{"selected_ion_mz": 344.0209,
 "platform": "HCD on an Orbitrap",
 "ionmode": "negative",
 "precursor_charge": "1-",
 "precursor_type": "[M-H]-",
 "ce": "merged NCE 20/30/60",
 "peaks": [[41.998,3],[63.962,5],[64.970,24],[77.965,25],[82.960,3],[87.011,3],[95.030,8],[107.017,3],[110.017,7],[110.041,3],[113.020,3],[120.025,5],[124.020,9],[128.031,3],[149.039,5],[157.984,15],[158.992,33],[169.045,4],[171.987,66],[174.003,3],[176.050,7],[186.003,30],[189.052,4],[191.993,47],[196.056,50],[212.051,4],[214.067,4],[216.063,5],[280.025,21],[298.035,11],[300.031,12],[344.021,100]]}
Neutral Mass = 345.0283
Precursor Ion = C14H9F3NO4S-
Fragments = 191.993 C6H4F2NO2S-; 186.003 C7H5FNO2S-; 158.992 C6H4FO2S-
Formula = C14H10F3NO4S
Rdbe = 9
Groups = carboxylic acid, sulfonamide, benzene ring, aryl fluoride
Smiles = O=C(O)c1ccc(F)c(CNS(=O)(=O)c2ccc(F)cc2F)c1
